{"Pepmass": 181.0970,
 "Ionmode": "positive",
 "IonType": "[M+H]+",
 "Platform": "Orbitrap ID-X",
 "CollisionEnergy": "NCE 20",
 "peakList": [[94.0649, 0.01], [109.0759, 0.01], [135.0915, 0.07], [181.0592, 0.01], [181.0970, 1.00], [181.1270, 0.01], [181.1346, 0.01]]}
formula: C9H12N2O2
neutral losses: CH2O2 (formic acid (or H2O + CO)) to 135.0915
groups: carboxylic acid; imidazole
smiles: Cc1nc2c([nH]1)CC(C(=O)O)CC2
